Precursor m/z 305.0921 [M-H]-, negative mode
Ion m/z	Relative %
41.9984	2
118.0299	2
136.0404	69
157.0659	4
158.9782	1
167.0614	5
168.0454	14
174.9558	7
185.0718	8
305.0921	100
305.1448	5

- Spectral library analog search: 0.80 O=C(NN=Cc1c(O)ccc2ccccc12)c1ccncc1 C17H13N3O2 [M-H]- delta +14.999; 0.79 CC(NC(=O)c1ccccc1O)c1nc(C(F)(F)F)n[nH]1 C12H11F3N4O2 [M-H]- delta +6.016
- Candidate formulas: C14H18F3O2P (-0.9 ppm), C6H14F4N8S (-1.5 ppm), C18H14N2O3 (-3.5 ppm), C9H16FN6O3P (-3.8 ppm), C10H16ClFN6O2 (-4.4 ppm); 27 CHNOPSFCl formulas within 5 ppm
- what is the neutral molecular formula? C18H14N2O3
- Main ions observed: 185.0718 C11H9N2O-, 168.0454 C11H6NO-, 136.0404 C7H6NO2-
- Structure, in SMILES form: c12ccccc1ccc(O)c2C=NNC(=O)c1ccccc1O
- Known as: HNASH
- MS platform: Orbitrap ID-X
- Which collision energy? NCE 20%
